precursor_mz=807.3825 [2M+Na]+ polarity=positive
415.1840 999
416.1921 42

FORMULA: C21H24N6O2
INSTRUMENT: Bruker timsTOF Pro 2
COLLISION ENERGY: 40 eV
CCS: 290.5
